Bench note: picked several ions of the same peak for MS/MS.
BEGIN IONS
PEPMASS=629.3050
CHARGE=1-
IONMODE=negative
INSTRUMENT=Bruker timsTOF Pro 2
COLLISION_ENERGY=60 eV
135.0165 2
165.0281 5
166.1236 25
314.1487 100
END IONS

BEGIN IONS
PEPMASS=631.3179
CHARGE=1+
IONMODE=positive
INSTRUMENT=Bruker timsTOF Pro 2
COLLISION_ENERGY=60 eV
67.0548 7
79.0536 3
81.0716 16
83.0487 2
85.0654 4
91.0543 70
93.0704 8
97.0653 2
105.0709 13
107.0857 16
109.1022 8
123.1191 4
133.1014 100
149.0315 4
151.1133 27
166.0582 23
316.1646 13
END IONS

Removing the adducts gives 315.1561 from 629.3050 as [2M-H]-; 315.1553 from 631.3179 as [2M+H]+.
{"formula": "C15H20F3N3O", "fragments": "from the [2M-H]- precursor, 314.1487 C15H19F3N3O-; 166.1236 C10H16NO-", "smiles": "O=C(NCc1ncc(C(F)(F)F)[nH]1)C1CC1C1CCCCC1"}
